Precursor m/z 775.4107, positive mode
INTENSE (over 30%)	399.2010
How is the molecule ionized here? [2M+Na]+
Deduce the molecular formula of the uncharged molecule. C19H28N4O4
MS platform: Bruker timsTOF Pro 2
Collision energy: 20 eV
Collision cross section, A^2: 272.7
